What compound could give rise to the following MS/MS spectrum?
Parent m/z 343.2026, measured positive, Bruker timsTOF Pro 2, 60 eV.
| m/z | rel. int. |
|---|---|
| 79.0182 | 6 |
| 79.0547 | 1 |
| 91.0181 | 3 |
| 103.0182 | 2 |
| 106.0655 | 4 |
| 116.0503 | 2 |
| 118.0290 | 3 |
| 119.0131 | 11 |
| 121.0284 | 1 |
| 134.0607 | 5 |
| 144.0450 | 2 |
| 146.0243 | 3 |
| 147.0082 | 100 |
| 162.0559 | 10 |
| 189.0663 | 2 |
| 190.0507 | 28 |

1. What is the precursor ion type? [M+H]+
2. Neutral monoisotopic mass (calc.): 342.1943
3. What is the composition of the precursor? C20H27N2O3+
4. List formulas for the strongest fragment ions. 190.0507 C10H8NO3+, 162.0559 C9H8NO2+, 147.0082 C8H3O3+, 134.0607 C8H8NO+, 119.0131 C7H3O2+, 106.0655 C7H8N+, 91.0181 C6H3O+, 79.0182 C5H3O+
5. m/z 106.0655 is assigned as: C7H8N+
6. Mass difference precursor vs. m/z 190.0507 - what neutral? C10H19N
7. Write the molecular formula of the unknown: C20H26N2O3
8. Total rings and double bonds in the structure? 9
9. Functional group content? amide, lactam, benzene ring
10. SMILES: C=CCN(CC1CCCCC1)C(=O)c1ccc2c(c1)C(=O)NCCO2
